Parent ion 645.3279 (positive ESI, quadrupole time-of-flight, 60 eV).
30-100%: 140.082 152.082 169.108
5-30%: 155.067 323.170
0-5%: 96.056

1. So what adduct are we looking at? [2M+H]+
2. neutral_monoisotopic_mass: 322.1605
3. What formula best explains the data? C16H20F2N4O
4. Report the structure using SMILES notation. CC(C)(NCc1nnc2n1CCOCC2)c1ccc(F)c(F)c1
